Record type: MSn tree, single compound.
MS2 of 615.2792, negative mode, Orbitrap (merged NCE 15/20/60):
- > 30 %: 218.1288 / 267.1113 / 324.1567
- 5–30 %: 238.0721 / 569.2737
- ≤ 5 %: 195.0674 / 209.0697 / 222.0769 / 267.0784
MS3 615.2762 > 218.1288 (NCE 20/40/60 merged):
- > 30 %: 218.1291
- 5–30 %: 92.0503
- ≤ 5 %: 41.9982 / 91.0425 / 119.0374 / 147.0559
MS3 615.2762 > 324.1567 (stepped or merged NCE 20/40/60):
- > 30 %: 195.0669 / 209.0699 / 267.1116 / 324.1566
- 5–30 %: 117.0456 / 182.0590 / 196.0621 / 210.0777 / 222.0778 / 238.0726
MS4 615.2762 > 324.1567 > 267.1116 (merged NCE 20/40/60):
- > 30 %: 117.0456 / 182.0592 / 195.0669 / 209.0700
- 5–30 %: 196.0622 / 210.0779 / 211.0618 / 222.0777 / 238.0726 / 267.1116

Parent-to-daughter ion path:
C30H35N10O5- -(C18H19N7O4)-> C12H16N3O-
In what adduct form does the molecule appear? [M+HCOO]-. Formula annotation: C29H34N10O3. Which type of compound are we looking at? N-phenylureas. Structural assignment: c1(N2CCOCC2)nc(-c2ccc(NC(=O)Nc3ccc(C(=O)N4CCN(C)CC4)cc3)cc2)nc2c1nnn2CC.
